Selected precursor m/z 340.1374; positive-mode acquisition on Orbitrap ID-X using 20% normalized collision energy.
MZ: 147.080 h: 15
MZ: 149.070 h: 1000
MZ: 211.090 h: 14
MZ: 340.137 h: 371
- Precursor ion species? [M+H]+
- From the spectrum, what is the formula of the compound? C15H16F3N5O
- MS2 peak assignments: 149.070 C8H9N2O+
- Give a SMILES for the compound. Cc1cc(NC(=O)N2CCn3nc(C(F)(F)F)cc3C2)cc(C)n1
